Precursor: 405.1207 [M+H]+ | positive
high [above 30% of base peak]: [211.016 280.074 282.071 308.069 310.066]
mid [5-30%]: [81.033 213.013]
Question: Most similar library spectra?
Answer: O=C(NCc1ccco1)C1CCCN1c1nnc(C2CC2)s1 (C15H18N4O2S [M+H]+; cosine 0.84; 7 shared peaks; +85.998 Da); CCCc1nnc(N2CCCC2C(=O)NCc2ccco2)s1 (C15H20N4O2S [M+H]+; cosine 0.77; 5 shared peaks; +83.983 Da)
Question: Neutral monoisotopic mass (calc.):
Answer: 404.1139
Question: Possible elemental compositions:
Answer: C20H21ClN2O5 (-1.2 ppm), C15H21FN4O6S (-7.8 ppm), C16H20Cl2F2N6 (+9.8 ppm); 192 CHNOPSFCl formulas within 10 ppm
Question: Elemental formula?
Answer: C20H21ClN2O5
Question: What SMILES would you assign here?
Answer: O=C(NCc1ccco1)C1CCCN1C(=O)c1cc(Cl)c2c(c1)OCCCO2
Question: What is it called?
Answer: 1-(9-chloro-3,4-dihydro-2H-1,5-benzodioxepine-7-carbonyl)-N-[(furan-2-yl)methyl]pyrrolidine-2-carboxamide
Question: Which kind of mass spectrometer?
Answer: Bruker timsTOF Pro 2
Question: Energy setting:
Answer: 20 eV
Question: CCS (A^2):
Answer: 201.3
